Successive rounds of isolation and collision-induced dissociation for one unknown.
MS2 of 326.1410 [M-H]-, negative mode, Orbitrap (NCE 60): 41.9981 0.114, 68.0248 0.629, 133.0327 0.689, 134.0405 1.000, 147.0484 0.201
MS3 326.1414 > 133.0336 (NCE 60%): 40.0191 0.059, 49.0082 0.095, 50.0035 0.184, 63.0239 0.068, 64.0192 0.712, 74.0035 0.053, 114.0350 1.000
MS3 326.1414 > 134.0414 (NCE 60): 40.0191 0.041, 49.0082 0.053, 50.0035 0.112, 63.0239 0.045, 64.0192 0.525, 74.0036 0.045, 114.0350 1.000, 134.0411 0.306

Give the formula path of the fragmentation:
C17H17FN5O- -(C9H13N4O)-> C8H4FN-
C17H17FN5O- -(C9H12N4O)-> C8H5FN-
- Formula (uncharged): C17H18FN5O
- Structure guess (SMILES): O=C(c1cc2cc(F)ccc2[nH]1)N1CCCC(Cn2ccnn2)C1
